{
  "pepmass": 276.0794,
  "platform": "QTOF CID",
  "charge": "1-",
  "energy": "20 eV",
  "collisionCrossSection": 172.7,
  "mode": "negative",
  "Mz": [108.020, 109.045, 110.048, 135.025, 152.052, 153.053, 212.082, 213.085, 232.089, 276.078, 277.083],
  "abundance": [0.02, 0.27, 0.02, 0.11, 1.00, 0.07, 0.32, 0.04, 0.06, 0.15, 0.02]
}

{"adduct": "[M-H]-", "formula": "C13H12FN3O3", "fragments": "212.082 C12H10N3O-, 152.052 C8H7FNO-, 109.045 C7H6F-", "smiles": "O=C(O)Cn1ccc(NC(=O)Cc2cccc(F)c2)n1", "name": "2-{3-[2-(3-fluorophenyl)acetamido]-1H-pyrazol-1-yl}acetic acid"}
